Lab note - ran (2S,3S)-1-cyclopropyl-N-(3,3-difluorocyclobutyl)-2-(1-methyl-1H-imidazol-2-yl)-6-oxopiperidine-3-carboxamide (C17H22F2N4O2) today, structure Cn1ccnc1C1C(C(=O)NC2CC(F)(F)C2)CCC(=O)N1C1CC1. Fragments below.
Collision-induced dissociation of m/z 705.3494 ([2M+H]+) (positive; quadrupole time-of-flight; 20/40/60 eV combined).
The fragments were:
+++ [30-100%]: 353.1783 [C17H23F2N4O2+]. ++ [5-30%]: 296.1201 [C14H16F2N3O2+] 246.1231 [C13H16N3O2+] 220.1449 [C12H18N3O+] 163.0866 [C9H11N2O+]. + [0-5%]: 189.0660 [C10H9N2O2+].
Ion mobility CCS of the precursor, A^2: 244.3
